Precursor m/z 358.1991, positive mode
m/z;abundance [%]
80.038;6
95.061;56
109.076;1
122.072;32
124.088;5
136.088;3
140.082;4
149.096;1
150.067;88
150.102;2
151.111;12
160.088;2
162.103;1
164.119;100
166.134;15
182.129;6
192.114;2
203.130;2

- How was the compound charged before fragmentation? [M+H]+
- Neutral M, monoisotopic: 357.1913
- Candidate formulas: C17H23N7O2 (+1.4 ppm), C13H29ClFN5O3 (-6.9 ppm), C18H32NO2PS (+7.5 ppm); 43 CHNOPSFCl formulas within 10 ppm
- Formula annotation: C17H23N7O2
- Fragment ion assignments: 182.129 C9H16N3O+, 166.134 C9H16N3+, 164.119 C9H14N3+, 150.067 C7H8N3O+, 124.088 C6H10N3+, 122.072 C6H8N3+, 95.061 C5H7N2+, 80.038 C4H4N2+
- Canonical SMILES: Cc1cc(N2CCCC(NC(=O)c3cnc(N(C)C)cn3)C2=O)n(C)n1
- Instrument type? Bruker timsTOF Pro 2
- CE: 40 eV
- CCS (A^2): 192.2
